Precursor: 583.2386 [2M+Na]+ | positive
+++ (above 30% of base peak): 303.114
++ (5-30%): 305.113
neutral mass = 280.1245
formula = C14H20N2O2S
precursor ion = C28H40N4NaO4S2+
fragments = 303.114 C14H20N2NaO2S+
instrument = Bruker timsTOF Pro 2
collision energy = 20 eV
ccs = 232.5
